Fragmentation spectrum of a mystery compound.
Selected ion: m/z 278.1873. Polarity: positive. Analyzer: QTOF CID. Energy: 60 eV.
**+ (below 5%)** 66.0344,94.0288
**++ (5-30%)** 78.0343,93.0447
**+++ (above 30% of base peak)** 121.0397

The [M+H]+ assignment implies a neutral mass of 278.1873 - 1.0073 = 277.1800 Da.
9 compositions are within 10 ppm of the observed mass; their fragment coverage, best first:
C15H23N3O2 +3.6 ppm, 100%
C13H28NO3P -2.4 ppm, 86%
C14H28ClNO2 -3.0 ppm, 86%
C15H23N3O2 (+3.6 ppm, RDBE 6) gives the best fit to the product ions.
Assigned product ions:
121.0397 C6H5N2O+, loss of C9H19NO
94.0288 C5H4NO+, loss of C10H20N2O
93.0447 C5H5N2+, loss of C10H19NO2
78.0343 C5H4N+, loss of C10H20N2O2
Substructures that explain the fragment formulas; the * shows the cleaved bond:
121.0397 *C(=O)Nc1cccnc1
93.0447 *Nc1cccnc1
78.0343 *c1cccnc1
The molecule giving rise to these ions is COCCN(C(=O)Nc1cccnc1)C1CCCC1C (C15H23N3O2).
